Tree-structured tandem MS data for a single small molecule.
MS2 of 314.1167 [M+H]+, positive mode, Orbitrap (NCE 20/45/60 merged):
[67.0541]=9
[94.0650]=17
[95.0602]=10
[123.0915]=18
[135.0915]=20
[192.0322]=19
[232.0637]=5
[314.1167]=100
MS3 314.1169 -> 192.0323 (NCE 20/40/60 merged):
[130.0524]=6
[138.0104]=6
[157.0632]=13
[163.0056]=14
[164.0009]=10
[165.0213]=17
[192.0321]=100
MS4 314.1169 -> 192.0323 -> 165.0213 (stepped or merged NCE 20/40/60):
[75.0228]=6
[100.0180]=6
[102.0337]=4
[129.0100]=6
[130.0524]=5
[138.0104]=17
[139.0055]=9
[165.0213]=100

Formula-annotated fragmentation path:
C16H17ClN5+ -(C7H10N2)-> C9H7ClN3+ -(CHN)-> C8H6ClN2+
Which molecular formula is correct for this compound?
C16H16ClN5
Deduced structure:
Cc1nccn1CC1CN(c2ncnc3ccc(Cl)cc23)C1
